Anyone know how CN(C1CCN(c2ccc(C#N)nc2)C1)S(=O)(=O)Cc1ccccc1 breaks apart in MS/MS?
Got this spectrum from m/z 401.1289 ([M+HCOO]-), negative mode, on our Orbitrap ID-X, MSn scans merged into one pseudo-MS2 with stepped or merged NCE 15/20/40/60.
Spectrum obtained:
m/z: 355.123 Int.: 40 = C18H19N4O2S- / m/z: 201.114 Int.: 22 = C11H13N4- / m/z: 184.044 Int.: 100 = C8H10NO2S- / m/z: 160.113 Int.: 3 / m/z: 155.017 Int.: 5 = C7H7O2S- / m/z: 154.009 Int.: 4 = C7H6O2S- / m/z: 118.041 Int.: 5 = C6H4N3- / m/z: 107.976 Int.: 10 / m/z: 103.030 Int.: 3 = C6H3N2- / m/z: 92.989 Int.: 93 = CH3NO2S- / m/z: 70.066 Int.: 7 = C4H8N- / m/z: 64.970 Int.: 7 = HO2S- / m/z: 63.962 Int.: 75 = O2S- / m/z: 47.967 Int.: 17 = OS- / m/z: 44.998 Int.: 85
